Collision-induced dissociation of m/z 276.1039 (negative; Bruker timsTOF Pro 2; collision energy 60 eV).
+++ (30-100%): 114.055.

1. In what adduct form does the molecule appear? [M-H]-
2. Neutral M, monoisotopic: 277.1114
3. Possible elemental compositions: C15H16FNO3 (-0.9 ppm), C10H17ClFN5O (+2.2 ppm), C18H15NO2 (+3.2 ppm), C13H15F4NO (+7.9 ppm); 23 CHNOPSFCl formulas within 10 ppm
4. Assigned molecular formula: C15H16FNO3
5. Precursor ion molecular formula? C15H15FNO3-
6. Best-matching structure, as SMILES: O=C(O)C1CCCN1C(=O)CC=Cc1ccc(F)cc1
